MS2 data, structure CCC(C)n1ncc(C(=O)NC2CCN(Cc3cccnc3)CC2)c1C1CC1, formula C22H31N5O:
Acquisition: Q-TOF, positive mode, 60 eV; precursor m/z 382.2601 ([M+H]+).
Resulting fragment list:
abundant, above 30% of base peak: 80.050; 107.061; 135.056
less abundant, 5-30%: 92.050
low abundance, below 5%: 94.065; 108.045
